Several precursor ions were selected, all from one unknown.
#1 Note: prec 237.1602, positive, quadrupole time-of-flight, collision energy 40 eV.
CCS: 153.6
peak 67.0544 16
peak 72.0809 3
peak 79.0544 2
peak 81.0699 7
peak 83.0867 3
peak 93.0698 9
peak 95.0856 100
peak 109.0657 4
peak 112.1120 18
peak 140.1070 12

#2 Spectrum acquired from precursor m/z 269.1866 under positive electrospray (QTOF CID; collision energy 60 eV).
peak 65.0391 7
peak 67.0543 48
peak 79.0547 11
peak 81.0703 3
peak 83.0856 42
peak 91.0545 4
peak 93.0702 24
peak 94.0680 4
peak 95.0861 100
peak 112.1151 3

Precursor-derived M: 268.1791 from 237.1602 as [M+H-CH3OH]+, 268.1793 from 269.1866 as [M+H]+.
What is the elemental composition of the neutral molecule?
C14H24N2O3
Fragmentation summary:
from the [M+H]+ precursor, 95.0861 C7H11+, 93.0702 C7H9+, 83.0856 C6H11+, 79.0547 C6H7+, 67.0543 C5H7+
Putative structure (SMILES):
C=CC(C)NC(=O)NCC1(C(=O)OC)CCCCC1
